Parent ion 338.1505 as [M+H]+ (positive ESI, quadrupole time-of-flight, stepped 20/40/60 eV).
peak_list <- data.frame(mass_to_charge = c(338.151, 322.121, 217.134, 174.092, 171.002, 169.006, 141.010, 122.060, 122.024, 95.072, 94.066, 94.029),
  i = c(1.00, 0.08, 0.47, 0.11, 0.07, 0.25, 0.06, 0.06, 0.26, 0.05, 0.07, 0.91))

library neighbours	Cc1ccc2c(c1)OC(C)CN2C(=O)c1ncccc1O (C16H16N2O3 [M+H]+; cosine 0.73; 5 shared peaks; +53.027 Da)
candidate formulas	C19H19N3O3 (+1.7 ppm), C9H20FN9O2S (-3.7 ppm), C15H23F3NO2P (+4.1 ppm); 48 CHNOPSFCl formulas within 10 ppm
formula	C19H19N3O3
groups	amide, benzene ring, pyridine, piperidine
smiles	Cc1cccc2nc(C3CCN(C(=O)c4ccc(O)cn4)CC3)oc12
